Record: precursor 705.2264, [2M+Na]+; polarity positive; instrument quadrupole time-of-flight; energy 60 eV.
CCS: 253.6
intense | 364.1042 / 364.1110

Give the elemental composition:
C18H19N3O2S
